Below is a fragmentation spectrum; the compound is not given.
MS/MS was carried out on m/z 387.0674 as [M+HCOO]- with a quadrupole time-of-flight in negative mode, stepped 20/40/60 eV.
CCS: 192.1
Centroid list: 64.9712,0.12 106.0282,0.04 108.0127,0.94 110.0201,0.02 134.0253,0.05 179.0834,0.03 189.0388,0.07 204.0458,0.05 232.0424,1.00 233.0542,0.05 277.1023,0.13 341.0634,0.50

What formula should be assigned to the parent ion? C15H19N2O6S2-
What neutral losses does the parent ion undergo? CH2O2 (formic acid from the adduct) to 341.0634
Determine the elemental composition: C14H18N2O4S2
Which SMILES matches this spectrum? Cc1ccc(CNC(=O)c2cc(S(=O)(=O)N(C)C)oc2C)s1
